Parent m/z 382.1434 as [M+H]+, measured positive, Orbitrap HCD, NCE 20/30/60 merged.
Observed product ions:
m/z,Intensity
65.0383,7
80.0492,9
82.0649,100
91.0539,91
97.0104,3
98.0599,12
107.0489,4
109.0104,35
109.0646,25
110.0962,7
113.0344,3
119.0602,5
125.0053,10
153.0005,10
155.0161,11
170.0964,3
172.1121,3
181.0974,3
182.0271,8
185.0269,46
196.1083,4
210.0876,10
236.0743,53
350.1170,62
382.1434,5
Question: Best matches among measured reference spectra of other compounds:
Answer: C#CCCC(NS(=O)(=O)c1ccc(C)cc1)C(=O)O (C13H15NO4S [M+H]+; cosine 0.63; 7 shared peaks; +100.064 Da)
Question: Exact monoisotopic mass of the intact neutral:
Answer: 381.1358
Question: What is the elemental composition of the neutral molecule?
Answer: C17H23N3O5S
Question: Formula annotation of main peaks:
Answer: 350.1170 C16H20N3O4S+; 91.0539 C7H7+; 82.0649 C5H8N+
Question: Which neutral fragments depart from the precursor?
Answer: CH4O (methanol) to 350.1170
Question: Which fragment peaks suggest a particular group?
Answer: 91.0539 = benzyl/tropylium
Question: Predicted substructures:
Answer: imide, methoxy, sulfonamide, urea, benzene ring, piperidine
Question: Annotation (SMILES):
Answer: COCc1ccccc1S(=O)(=O)N1CCC(C2(C)NC(=O)NC2=O)CC1
